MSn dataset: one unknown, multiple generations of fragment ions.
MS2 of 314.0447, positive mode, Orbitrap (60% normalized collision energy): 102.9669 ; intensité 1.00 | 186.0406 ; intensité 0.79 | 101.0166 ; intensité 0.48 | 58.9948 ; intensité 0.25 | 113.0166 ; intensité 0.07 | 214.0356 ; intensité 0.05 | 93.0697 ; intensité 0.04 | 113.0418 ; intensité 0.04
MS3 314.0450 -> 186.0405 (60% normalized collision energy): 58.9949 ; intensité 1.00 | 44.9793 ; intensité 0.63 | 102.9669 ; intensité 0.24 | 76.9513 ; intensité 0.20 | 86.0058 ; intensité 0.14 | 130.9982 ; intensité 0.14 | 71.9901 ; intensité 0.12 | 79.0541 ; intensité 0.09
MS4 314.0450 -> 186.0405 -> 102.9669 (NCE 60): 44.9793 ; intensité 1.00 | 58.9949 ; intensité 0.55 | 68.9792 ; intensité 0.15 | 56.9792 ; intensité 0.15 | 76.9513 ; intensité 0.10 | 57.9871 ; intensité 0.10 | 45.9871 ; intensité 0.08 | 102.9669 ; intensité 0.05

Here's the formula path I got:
C12H16N3OS3+ -(C4H4N2OS)-> C8H12NS2+
1. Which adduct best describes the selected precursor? [M+H]+
2. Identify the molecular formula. C12H15N3OS3
3. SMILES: CC(C)(C)c1csc(SCC(=O)Nc2nccs2)n1
